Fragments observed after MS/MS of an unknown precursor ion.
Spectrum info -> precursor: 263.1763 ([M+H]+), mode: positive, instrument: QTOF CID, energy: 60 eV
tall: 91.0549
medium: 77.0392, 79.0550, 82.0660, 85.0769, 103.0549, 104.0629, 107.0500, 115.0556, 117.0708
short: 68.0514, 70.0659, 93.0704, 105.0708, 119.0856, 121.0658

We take [M+H]+, so the intact neutral weighs 263.1763 - 1.0073 = 262.1690 Da.
8 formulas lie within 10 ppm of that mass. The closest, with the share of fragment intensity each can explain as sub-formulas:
C8H22N8S +0.8 ppm, 13%
C15H22N2O2 +3.4 ppm, 92%
C8H19FN8O +9.3 ppm, 23%
C15H22N2O2 accounts for the largest share of fragment intensity and is selected (+3.4 ppm, RDBE 6).
Taking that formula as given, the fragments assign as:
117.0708 C9H9+, loss of C6H14N2O2
115.0556 C9H7+, loss of C6H16N2O2
104.0629 C8H8+, loss of C7H15N2O2
103.0549 C8H7+, loss of C7H16N2O2
91.0549 C7H7+, loss of C8H16N2O2; benzyl/tropylium
85.0769 C4H9N2+, loss of C11H14O2
82.0660 C5H8N+, loss of C10H15NO2
79.0550 C6H7+, loss of C9H16N2O2
77.0392 C6H5+, loss of C9H18N2O2; phenyl
Suggested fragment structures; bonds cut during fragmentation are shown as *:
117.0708 *c1cccc(C(C)C)c1
85.0769 *N1CCC(N)C1
79.0550 *c1cccc(*)c1
77.0392 *c1cccc(*)c1
These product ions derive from C1(N)CCN(C(=O)COc2cccc(C(C)C)c2)C1, molecular formula C15H22N2O2.
